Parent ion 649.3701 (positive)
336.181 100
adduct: [2M+Na]+
formula: C17H23N5O
instrument: Bruker timsTOF Pro 2
collision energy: 40 eV
ccs: 278.6
